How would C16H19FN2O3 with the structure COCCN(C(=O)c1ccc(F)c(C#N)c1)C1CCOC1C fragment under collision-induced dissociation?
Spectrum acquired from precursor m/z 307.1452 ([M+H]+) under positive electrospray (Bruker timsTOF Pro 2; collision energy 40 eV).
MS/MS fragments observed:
s (above 30% of base peak): 148.021
m (5-30%): 120.025	191.062
w (below 5%): 100.019	110.097
CCS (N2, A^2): 170.8
